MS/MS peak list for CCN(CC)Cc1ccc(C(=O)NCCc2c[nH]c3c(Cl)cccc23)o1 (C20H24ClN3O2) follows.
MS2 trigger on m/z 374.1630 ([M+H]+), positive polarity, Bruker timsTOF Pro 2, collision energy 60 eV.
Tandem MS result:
79.019|25 = C5H3O+
81.034|64 = C5H5O+
96.045|18 = C5H6NO+
109.029|34 = C6H5O2+
124.040|17 = C6H6NO2+
128.050|15 = C9H6N+
129.058|11 = C9H7N+
156.068|34 = C10H8N2+
164.027|100 = C9H7ClN+
166.056|17
167.074|19
177.034|51
180.081|19
181.089|14
184.064|41
192.081|37
193.089|62
201.025|40
220.076|12
228.058|19
CCS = 181.0
